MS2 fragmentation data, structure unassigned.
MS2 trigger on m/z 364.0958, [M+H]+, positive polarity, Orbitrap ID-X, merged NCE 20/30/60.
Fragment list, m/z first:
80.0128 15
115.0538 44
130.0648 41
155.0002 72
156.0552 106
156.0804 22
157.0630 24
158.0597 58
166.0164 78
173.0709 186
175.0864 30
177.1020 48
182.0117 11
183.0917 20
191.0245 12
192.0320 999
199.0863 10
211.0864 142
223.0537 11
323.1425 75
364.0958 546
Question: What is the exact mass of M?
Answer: 363.0887
Question: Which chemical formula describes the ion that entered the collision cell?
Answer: C19H15ClN5O+
Question: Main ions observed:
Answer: 211.0864 C13H11N2O+, 192.0320 C9H7ClN3+, 173.0709 C10H9N2O+, 166.0164 C7H5ClN3+, 156.0552 C9H6N3+
Question: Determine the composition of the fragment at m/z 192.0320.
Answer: C9H7ClN3+
Question: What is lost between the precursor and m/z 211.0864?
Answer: C6H4ClN3
Question: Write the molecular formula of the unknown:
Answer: C19H14ClN5O
Question: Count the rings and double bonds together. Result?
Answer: 15
Question: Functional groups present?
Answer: aniline nitrogen; nitrile; benzene ring; pyridine; aryl chloride
Question: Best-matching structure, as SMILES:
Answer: N#Cc1cnc(N2CC(n3nc(-c4ccccc4)ccc3=O)C2)c(Cl)c1
